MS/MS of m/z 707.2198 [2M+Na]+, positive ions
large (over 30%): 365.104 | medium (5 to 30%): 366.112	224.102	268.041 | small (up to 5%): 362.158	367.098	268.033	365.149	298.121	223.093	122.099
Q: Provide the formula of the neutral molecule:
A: C17H18N4O2S
Q: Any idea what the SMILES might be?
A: COc1ccsc1C(=O)NC(c1ccccc1)c1nnc(C)n1C
Q: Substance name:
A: N-[(4,5-dimethyl-4H-1,2,4-triazol-3-yl)(phenyl)methyl]-3-methoxythiophene-2-carboxamide
Q: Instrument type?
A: Bruker timsTOF Pro 2
Q: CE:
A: 60 eV
Q: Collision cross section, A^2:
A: 263.1
